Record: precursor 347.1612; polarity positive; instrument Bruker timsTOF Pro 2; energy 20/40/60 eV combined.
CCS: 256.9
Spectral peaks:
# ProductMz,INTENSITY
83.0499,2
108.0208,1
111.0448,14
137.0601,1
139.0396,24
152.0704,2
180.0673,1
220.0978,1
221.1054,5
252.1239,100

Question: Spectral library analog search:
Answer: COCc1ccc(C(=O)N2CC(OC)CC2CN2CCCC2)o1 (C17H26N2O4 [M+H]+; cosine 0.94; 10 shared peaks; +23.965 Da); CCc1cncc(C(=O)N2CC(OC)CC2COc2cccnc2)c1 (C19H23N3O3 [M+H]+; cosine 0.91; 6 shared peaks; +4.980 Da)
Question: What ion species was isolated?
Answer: [M+H]+
Question: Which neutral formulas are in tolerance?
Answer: C18H22N2O5 (+3.0 ppm), C15H26ClF3O3 (+4.8 ppm), C11H27N2O8P (+9.9 ppm); 63 CHNOPSFCl formulas within 10 ppm
Question: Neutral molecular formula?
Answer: C18H22N2O5
Question: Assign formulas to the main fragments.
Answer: 252.1239 C13H18NO4+; 139.0396 C7H7O3+; 111.0448 C6H7O2+
Question: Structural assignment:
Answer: COCc1ccc(C(=O)N2CC(OC)CC2COc2cccnc2)o1
